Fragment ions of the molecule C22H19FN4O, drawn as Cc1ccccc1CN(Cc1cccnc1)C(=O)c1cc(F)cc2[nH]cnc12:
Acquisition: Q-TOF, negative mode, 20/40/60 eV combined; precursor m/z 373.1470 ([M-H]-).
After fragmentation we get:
- ABUNDANT: 134.0285	373.1473
- LESS ABUNDANT: 133.0205	162.0232	268.0762	281.0967
- LOW ABUNDANCE: 280.0888
